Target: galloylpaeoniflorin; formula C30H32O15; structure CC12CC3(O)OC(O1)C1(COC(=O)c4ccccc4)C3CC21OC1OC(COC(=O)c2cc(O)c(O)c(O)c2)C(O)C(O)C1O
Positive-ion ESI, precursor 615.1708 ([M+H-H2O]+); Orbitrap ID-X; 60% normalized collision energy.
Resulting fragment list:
67.0539/10 69.0332/9 81.0332/11 97.0280/9 109.0281/8 127.0388/6 153.0181/100
